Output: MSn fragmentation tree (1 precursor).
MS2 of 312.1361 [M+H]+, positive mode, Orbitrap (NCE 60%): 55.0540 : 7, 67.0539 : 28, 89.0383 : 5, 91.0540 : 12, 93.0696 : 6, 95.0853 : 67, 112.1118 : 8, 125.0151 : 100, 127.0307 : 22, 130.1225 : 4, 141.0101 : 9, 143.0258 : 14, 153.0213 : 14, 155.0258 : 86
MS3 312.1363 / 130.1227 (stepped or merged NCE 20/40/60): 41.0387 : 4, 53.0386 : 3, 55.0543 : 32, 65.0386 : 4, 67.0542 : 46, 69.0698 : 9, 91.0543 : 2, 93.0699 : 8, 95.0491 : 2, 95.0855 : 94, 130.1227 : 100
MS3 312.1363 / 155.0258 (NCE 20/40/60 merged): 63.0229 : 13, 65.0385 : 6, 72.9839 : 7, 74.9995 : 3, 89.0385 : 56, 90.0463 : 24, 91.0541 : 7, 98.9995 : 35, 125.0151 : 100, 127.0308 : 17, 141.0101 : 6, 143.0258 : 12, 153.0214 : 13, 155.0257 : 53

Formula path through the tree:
C16H23ClNO3+, minus C9H7ClO2 gives C7H16NO+
C16H23ClNO3+, minus C8H15NO2 gives C8H8ClO+
Formula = C16H22ClNO3
Smiles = COc1ccc(Cl)cc1CC(=O)NC1CCCCC1CO
